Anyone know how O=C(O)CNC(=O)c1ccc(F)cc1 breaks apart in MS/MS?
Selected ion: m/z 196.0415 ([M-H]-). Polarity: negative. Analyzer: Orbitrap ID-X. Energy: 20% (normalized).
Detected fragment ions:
Dominant (30-100%) at m/z 95.030,152.051,196.041.
Minor (0-5%) at m/z 93.034,139.020,150.035.
